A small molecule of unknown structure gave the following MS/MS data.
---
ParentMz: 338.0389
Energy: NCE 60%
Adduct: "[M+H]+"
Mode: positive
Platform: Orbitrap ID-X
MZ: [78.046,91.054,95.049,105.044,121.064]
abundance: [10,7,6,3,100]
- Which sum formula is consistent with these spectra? C15H16BrNO3
- Putative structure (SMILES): c1c(OCc2ccc(OC)cc2)ncc(Br)c1OCC
